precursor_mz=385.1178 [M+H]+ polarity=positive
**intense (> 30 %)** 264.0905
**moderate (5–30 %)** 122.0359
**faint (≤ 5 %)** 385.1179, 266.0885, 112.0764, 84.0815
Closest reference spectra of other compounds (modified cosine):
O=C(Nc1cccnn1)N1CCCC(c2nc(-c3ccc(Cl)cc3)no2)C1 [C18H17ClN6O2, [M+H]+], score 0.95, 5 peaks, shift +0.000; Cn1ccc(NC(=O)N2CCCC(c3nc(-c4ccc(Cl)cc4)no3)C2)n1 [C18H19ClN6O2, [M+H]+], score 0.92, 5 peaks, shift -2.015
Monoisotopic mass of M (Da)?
384.1102
Which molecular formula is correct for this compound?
C18H17ClN6O2
Peak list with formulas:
264.0905 C13H15ClN3O+; 112.0764 C6H10NO+
Hydrogen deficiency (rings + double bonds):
13
Resolved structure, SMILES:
O=C(Nc1ccncn1)N1CCCC(c2nc(-c3ccc(Cl)cc3)no2)C1
MS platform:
Bruker timsTOF Pro 2
Energy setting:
20 eV
Collision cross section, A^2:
188.4
